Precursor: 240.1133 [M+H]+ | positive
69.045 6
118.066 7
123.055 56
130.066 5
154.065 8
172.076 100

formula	C14H13N3O
fragments	172.076 C11H10NO+, 154.065 C11H8N+, 123.055 C6H7N2O+, 118.066 C8H8N+, 69.045 C3H5N2+
smiles	C#Cc1cccc(NC(=O)CCn2cccn2)c1
instrument	Bruker timsTOF Pro 2
collision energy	20 eV
ccs	157.2
